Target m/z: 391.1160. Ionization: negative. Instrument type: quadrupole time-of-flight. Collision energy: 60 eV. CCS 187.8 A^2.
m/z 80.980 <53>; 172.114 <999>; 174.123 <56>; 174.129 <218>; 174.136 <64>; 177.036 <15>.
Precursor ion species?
[M-H]-
So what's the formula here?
C19H24N2O3S2
What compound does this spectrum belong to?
N-({5-[(5-tert-butyl-2,3-dihydro-1H-indol-1-yl)sulfonyl]thiophen-2-yl}methyl)acetamide
Give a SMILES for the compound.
CC(=O)NCc1ccc(S(=O)(=O)N2CCc3cc(C(C)(C)C)ccc32)s1
